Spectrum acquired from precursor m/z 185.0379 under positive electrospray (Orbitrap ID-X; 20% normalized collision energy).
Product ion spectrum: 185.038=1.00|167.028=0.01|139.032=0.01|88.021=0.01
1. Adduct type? [M+H]+
2. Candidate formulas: C7H8N2O2S (-0.1 ppm), C5H2F2N6 (-1.5 ppm), C6H10ClFO3 (+2.0 ppm), C7H5F5 (-2.8 ppm), C5H10FO4P (+3.0 ppm)
3. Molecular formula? C7H8N2O2S
4. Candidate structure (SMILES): O=C(O)c1csc(NC2CC2)n1
